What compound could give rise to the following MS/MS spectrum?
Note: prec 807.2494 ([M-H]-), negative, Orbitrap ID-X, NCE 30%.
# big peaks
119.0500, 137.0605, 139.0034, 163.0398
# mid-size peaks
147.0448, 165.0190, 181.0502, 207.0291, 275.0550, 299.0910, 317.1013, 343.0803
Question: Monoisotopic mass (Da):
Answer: 808.2578
Question: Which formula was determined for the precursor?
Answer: C41H43O17-
Question: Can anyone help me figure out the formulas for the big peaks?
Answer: 181.0502 C9H9O4-, 163.0398 C9H7O3-, 139.0034 C6H3O4-, 137.0605 C8H9O2-, 119.0500 C8H7O-
Question: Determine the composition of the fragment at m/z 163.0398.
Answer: C9H7O3-
Question: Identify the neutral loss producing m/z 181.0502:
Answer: C32H34O13
Question: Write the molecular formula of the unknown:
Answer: C41H44O17
Question: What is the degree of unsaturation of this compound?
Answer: 20
Question: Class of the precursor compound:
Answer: Terpene glycosides
Question: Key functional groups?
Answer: ester, phenol, alcohol, glycoside, benzene ring
Question: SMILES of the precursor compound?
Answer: O=C(C=Cc1ccccc1)OCC=C1C(OC2OC(CO)C(O)C(O)C2O)OC=C(C(=O)OCCc2ccc(O)c(O)c2)C1CC(=O)OCCc1ccc(O)c(O)c1
